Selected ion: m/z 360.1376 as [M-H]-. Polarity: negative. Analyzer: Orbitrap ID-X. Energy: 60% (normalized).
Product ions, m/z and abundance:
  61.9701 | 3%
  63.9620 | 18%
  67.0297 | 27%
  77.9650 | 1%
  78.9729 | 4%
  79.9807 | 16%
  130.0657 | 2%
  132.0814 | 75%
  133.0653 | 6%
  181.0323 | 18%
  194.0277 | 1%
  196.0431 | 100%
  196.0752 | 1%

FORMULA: C18H23N3O3S
SMILES: O=S(=O)(NC1CC(Cn2cccn2)CC1O)c1cccc(C2CC2)c1
